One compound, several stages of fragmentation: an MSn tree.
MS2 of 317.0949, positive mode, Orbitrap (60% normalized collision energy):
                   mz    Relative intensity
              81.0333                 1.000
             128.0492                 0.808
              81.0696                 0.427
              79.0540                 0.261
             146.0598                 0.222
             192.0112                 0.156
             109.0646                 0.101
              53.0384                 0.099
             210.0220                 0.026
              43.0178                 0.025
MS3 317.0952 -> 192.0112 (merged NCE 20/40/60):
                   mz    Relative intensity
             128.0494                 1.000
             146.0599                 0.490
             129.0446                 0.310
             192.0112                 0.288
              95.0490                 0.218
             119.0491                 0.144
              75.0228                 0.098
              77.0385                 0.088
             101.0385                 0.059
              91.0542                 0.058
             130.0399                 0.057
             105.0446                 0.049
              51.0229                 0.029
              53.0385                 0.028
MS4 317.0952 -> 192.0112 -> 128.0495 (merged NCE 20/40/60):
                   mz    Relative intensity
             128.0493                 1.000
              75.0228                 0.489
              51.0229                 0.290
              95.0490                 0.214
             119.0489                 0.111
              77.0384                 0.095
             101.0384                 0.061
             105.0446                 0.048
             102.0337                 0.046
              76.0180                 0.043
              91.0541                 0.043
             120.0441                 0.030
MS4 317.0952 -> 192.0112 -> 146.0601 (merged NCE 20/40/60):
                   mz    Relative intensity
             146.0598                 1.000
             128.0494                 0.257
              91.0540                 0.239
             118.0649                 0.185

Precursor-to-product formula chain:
C16H17N2O3S+ -(C7H11NO)-> C9H6NO2S+ -(O2S)-> C9H6N+
ADDUCT	[M+H]+
FORMULA	C16H16N2O3S
SMILES	N(C(C)Cc1ccoc1)S(=O)(=O)c1cccc2cccnc12
